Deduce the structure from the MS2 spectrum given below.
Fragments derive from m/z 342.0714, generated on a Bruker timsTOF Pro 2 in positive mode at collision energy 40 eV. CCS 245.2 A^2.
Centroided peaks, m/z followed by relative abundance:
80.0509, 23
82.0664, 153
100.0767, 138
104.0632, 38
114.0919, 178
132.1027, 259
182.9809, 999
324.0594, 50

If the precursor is [M+H]+, then M = 342.0714 - 1.0073 = 341.0641 Da.
The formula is C15H20BrNO3 (+4.3 ppm, RDBE 6).
Annotated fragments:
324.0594 C15H19BrNO2+, loss of water (H2O)
182.9809 C8H8Br+, loss of C7H13NO3
132.1027 C6H14NO2+, loss of C9H7BrO
114.0919 C6H12NO+, loss of C9H9BrO2
104.0632 C8H8+, loss of C7H13BrNO3
100.0767 C5H10NO+, loss of C10H11BrO2
82.0664 C5H8N+, loss of C10H13BrO3
Fragments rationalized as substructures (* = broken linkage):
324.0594 *CC1CC(OC)CN1C(=O)Cc1ccc(Br)cc1C
182.9809 *Cc1ccc(Br)cc1C
132.1027 *N1CC(OC)CC1CO
114.0919 *CC1CC(OC)CN1*
Correct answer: COC1CC(CO)N(C(=O)Cc2ccc(Br)cc2C)C1 with formula C15H20BrNO3
